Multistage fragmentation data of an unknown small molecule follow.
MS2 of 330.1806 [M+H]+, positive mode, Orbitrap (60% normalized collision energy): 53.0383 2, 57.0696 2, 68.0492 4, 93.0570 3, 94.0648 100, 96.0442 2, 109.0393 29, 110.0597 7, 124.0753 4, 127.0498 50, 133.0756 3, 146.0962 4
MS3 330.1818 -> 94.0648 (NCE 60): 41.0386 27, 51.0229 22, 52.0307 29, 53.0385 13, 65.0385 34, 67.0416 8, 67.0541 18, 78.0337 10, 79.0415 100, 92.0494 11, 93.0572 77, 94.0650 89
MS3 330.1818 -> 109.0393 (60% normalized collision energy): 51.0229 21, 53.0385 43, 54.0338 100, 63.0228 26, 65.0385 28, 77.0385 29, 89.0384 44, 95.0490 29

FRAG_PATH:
C18H24N3O3+ -(C12H16N2O3)-> C6H8N+
C18H24N3O3+ -(C13H19NO2)-> C5H5N2O+
From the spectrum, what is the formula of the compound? C18H23N3O3. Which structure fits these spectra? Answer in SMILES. Cc1noc(C)c1CC(=O)N1CCC(O)(Cc2ccncc2)CC1.
